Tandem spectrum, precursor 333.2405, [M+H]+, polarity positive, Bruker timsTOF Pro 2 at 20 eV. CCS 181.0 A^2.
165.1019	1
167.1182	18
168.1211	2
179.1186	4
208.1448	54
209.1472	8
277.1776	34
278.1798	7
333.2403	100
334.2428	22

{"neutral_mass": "332.2325", "formula": "C17H28N6O", "fragments": "277.1776 C13H21N6O+; 208.1448 C11H18N3O+; 179.1186 C10H15N2O+; 167.1182 C9H15N2O+", "groups": "secondary amine; imidazole", "smiles": "Cn1ccnc1C1OCCCC1CNCc1ncnn1C(C)(C)C"}
